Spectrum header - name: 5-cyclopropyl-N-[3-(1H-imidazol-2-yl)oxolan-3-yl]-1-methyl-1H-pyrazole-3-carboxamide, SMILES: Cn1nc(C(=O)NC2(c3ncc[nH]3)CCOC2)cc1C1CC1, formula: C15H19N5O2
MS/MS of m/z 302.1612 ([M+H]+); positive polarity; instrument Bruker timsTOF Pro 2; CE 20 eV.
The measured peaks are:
mz_array = [109.076,137.071,149.071,155.082,166.098,234.123,285.135,302.161]
intensity_array = [12,83,11,3,100,2,5,90]
